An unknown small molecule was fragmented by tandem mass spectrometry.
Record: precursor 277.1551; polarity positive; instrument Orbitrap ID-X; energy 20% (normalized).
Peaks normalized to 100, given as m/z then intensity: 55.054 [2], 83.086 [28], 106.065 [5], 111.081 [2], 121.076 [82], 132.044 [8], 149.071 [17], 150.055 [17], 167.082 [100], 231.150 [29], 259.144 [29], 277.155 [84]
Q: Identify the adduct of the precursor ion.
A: [M+H]+
Q: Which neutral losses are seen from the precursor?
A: H2O (water) to 259.144; CH2O2 (formic acid (or H2O + CO)) to 231.150
Q: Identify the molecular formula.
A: C15H20N2O3
Q: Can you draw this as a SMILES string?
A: O=C(NC(Cc1ccccn1)C(=O)O)C1CCCCC1
